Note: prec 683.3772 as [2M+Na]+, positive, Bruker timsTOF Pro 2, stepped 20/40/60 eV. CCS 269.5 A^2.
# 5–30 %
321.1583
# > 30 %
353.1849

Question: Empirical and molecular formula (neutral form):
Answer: C19H26N2O3
Question: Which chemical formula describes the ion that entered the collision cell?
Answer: C38H52N4NaO6+
Question: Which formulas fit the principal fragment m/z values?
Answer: 321.1583 C18H22N2NaO2+
Question: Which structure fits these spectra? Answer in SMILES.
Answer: COC(C)(CNC(=O)c1cccc(NC(=O)C2CC2C)c1)C1CC1
